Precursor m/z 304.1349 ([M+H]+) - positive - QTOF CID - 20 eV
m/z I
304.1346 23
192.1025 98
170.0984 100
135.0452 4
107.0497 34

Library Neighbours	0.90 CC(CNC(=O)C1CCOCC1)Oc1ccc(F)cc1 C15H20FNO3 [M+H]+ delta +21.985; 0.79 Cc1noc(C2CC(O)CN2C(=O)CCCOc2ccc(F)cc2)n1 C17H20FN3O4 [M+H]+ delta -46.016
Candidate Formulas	C8H20F2N5O3P (+1.5 ppm), C17H18FNO3 (+1.8 ppm), C8H23FN5O2PS (-5.9 ppm), C15H18ClN5 (+8.4 ppm), C11H23ClFNO5 (+9.1 ppm); 35 CHNOPSFCl formulas within 10 ppm
Formula	C17H18FNO3
Fragments	170.0984 C9H13FNO+; 107.0497 C7H7O+
Smiles	c1ccc(O)c(CC(=O)NCC(C)Oc2ccccc2F)c1
Name	N-[2-(2-fluorophenoxy)propyl]-2-(2-hydroxyphenyl)acetamide
